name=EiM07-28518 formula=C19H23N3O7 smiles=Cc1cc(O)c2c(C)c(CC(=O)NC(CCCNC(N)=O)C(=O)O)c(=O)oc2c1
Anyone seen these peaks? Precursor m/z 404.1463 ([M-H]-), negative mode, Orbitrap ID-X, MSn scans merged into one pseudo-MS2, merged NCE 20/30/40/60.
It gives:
| m/z | rel. int. | ion |
|---|---|---|
| 201.0549 | 100 | C12H9O3- |
| 229.0494 | 88 | C13H9O4- |
| 131.0820 | 75 | C5H11N2O2- |
| 173.0601 | 63 | C11H9O2- |
| 123.0447 | 51 |  |
| 41.0030 | 26 | C2HO- |
| 343.1282 | 19 | C18H19N2O5- |
| 81.0343 | 13 | C5H5O- |
| 79.0550 | 12 |  |
| 91.0187 | 10 |  |
| 119.0135 | 8 |  |
| 188.0464 | 8 |  |
| 157.0653 | 6 | C11H9O- |
| 131.0498 | 5 | C9H7O- |
| 172.0524 | 5 |  |
| 147.0446 | 4 | C9H7O2- |
| 130.0420 | 4 |  |
| 203.0701 | 4 |  |
| 387.1175 | 4 | C19H19N2O7- |
| 404.1440 | 4 | C19H22N3O7- |
